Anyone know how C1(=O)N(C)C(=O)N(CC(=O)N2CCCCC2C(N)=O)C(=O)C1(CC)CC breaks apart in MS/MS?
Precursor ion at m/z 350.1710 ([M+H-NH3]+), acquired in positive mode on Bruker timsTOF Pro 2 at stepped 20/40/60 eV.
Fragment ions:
350.1714 7 C17H24N3O5+
239.1034 41 C11H15N2O4+
211.1084 38 C10H15N2O3+
154.0867 21 C8H12NO2+
126.0916 11 C7H12NO+
98.0968 5 C6H12N+
84.0810 100 C5H10N+
70.0653 5 C4H8N+
